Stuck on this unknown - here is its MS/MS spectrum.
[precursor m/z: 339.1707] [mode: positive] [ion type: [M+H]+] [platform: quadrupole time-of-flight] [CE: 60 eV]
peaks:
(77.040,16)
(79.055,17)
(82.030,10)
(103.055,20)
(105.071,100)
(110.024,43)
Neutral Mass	338.1630
Precursor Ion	C20H23N2O3+
Fragments	110.024 C5H4NO2+, 105.071 C8H9+, 103.055 C8H7+, 82.030 C4H4NO+, 79.055 C6H7+, 77.040 C6H5+
Diagnostic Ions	77.040 = phenyl
Formula	C20H22N2O3
Rdbe	11
Groups	amide, imide, benzene ring
Smiles	CN(CCc1ccccc1)C(=O)CN1C(=O)C2C3C=CC(C3)C2C1=O
